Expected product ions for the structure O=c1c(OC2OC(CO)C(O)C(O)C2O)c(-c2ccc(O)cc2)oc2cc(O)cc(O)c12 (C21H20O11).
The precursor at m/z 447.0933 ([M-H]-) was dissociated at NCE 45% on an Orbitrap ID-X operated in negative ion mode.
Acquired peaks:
284.0310 100
255.0286 55
227.0341 28
285.0389 22
256.0365 11
151.0036 2
